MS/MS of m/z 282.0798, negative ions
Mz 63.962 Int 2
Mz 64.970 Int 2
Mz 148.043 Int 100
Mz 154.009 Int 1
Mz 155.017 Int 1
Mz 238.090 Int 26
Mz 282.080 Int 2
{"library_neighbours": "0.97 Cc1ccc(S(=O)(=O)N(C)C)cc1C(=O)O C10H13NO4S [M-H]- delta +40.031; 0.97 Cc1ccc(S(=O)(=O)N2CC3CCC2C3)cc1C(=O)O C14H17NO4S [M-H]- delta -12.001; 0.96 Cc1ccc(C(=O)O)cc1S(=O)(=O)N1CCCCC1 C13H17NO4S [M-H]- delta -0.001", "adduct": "[M-H]-", "candidate_formulas": "C6H12ClF2N9 (-0.5 ppm), C14H18FNS2 (+2.1 ppm), C13H17NO4S (-2.7 ppm); 11 CHNOPSFCl formulas within 5 ppm", "formula": "C13H17NO4S", "groups": "carboxylic acid; sulfonamide; benzene ring; piperidine", "smiles": "O=S(=O)(c1ccc(C)c(C(=O)O)c1)N1CCCCC1", "instrument": "Orbitrap ID-X", "collision_energy": "NCE 30"}
